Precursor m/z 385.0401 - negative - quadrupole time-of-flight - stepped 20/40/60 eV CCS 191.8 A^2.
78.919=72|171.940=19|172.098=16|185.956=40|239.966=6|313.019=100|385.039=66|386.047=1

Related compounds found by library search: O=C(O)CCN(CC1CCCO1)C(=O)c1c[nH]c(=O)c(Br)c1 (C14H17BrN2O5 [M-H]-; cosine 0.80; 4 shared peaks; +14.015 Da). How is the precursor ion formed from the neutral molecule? [M-H]-. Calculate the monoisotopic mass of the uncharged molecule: 386.0477. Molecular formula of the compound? C15H19BrN2O5. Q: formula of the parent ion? C15H18BrN2O5-. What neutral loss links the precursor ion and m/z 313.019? C3H4O2. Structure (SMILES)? O=C(O)CCN(CC1CCCO1)C(=O)Cn1cc(Br)ccc1=O. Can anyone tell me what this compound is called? 3-[2-(5-bromo-2-oxo-1,2-dihydropyridin-1-yl)-N-[(oxolan-2-yl)methyl]acetamido]propanoic acid.
